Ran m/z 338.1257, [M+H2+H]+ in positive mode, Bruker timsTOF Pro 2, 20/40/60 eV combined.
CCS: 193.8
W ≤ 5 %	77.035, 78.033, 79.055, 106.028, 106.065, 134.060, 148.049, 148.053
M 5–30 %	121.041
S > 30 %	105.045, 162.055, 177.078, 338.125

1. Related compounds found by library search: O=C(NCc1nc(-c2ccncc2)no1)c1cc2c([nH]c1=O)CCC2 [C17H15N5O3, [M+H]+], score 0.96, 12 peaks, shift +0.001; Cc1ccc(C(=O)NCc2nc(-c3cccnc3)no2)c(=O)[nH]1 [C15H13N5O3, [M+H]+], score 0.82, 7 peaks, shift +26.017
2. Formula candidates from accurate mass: C12H22ClF3NO2P (-0.3 ppm), C14H14FN5O4 (-0.6 ppm), C16H18ClN3O3 (-2.7 ppm), C9H24Cl2N5O2P (-5.1 ppm), C13H25Cl2F2NS (-7.5 ppm); 69 CHNOPSFCl formulas within 10 ppm
3. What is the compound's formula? C16H18ClN3O3
4. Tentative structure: Cc1nc(C2CCCN2Cc2cc(Cl)c3c(c2)OCCO3)no1
